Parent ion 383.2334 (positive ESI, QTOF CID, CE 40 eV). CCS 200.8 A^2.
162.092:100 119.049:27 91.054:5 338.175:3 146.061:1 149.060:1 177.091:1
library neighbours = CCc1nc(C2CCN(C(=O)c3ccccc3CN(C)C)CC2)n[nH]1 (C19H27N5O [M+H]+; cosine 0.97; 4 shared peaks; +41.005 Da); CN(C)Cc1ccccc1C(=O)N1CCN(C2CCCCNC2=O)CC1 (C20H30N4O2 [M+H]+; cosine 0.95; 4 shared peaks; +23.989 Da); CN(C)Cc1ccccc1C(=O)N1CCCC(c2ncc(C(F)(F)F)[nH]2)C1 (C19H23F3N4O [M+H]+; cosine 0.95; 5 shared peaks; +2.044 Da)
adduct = [M+H]+
formula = C23H30N2O3
smiles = CCOc1cc2c(cc1OCC)CN(C(=O)c1ccccc1CN(C)C)CC2
